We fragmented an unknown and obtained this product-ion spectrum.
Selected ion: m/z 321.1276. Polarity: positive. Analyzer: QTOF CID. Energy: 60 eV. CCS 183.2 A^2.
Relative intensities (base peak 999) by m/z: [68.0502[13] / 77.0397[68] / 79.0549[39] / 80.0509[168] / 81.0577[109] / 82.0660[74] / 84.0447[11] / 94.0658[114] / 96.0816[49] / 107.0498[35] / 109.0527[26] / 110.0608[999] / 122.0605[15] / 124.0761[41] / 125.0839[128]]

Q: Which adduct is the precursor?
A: [M+H]+
Q: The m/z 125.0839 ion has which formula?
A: C7H11NO+
Q: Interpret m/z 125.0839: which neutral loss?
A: C9H10NO2S
Q: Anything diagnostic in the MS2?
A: 77.0397 = phenyl
Q: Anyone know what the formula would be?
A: C16H20N2O3S
Q: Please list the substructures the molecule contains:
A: amide; thioether; benzene ring
Q: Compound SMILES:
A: CSCC(=O)Nc1ccc(OCc2ncc(C(C)C)o2)cc1
